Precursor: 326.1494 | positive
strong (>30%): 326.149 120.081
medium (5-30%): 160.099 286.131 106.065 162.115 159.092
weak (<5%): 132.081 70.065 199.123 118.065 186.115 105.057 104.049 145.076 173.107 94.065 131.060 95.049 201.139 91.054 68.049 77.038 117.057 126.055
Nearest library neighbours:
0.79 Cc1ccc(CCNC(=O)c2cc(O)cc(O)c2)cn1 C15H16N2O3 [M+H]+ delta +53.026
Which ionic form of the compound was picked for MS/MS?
[M+H]+
Give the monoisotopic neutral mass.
325.1426
What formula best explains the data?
C18H19N3O3
Canonical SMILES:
N#CCOc1coc(CN2CCN(c3ccccc3)CC2)cc1=O
MS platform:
Orbitrap ID-X, MSn scans merged into one pseudo-MS2
Energy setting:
merged NCE 15/20/30/40/60
